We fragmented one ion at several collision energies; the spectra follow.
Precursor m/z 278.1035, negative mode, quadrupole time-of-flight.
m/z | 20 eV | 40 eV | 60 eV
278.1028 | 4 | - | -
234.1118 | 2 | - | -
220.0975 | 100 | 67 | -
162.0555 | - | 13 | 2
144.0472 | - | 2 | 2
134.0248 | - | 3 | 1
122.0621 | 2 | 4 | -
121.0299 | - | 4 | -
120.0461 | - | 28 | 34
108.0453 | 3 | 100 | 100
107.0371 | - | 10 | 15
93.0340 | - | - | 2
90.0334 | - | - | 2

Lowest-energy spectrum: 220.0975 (C12H14NO3-) on top. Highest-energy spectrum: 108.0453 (C6H6NO-) on top.
1. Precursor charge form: [M-H]-
2. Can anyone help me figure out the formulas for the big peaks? 220.0975 C12H14NO3-, 162.0555 C9H8NO2-, 120.0461 C7H6NO-, 108.0453 C6H6NO-
3. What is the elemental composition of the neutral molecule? C14H17NO5
4. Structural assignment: c1ccc(OCC(=O)O)cc1NC(=O)C1CC(OC)C1
5. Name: 2-[3-(3-methoxycyclobutaneamido)phenoxy]acetic acid
